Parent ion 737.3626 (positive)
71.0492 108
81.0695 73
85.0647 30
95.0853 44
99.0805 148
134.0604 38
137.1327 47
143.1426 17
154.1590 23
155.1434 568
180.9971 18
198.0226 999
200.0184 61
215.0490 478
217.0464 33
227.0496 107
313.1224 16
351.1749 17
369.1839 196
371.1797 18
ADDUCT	[2M+H]+
FORMULA	C18H28N2O4S
FRAGMENTS	369.1839 C18H29N2O4S+; 198.0226 C8H8NO3S+; 155.1434 C10H19O+; 137.1327 C10H17+; 99.0805 C6H11O+; 95.0853 C7H11+; 81.0695 C6H9+; 71.0492 C4H7O+
SMILES	Cc1ccc(C(=O)NCC2CCCOC2C(C)(C)C)cc1S(N)(=O)=O
NAME	N-[(2-tert-butyloxan-3-yl)methyl]-4-methyl-3-sulfamoylbenzamide
INSTRUMENT	Bruker timsTOF Pro 2
COLLISION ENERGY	60 eV
CCS	270.1
